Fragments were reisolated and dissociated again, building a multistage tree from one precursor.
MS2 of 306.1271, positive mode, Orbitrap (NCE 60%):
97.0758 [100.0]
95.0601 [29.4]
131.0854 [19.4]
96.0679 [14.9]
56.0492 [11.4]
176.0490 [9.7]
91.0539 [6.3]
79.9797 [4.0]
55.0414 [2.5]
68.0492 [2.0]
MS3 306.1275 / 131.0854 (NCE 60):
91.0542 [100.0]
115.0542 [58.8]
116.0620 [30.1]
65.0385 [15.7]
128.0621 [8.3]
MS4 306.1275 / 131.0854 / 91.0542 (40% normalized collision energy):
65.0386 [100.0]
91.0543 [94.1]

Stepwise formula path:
C15H20N3O2S+, minus C5H9N3O2S gives C10H11+, minus C3H4 gives C7H7+
Q: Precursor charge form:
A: [M+H]+
Q: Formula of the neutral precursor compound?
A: C15H19N3O2S
Q: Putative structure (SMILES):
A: Cc1ccc2c(c1)CCC2NS(=O)(=O)c1c(C)cnn1C
